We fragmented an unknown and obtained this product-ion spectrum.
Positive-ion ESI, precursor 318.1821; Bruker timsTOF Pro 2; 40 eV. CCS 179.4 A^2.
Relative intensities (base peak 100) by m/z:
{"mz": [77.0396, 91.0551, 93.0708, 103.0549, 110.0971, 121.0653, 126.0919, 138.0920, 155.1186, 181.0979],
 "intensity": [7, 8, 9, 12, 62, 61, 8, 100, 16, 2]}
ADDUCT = [M+H]+
NEUTRAL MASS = 317.1739
PRECURSOR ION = C17H24N3O3+
FRAGMENTS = 155.1186 C8H15N2O+; 138.0920 C8H12NO+; 126.0919 C7H12NO+; 121.0653 C8H9O+; 110.0971 C7H12N+; 103.0549 C8H7+; 93.0708 C7H9+; 91.0551 C7H7+
DIAGNOSTIC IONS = 91.0551 = benzyl/tropylium; 77.0396 = phenyl
FORMULA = C17H23N3O3
RDBE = 8
GROUPS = phenol, urea, benzene ring
SMILES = CC(NC(=O)NCc1nc(C(C)(C)C)co1)c1cccc(O)c1
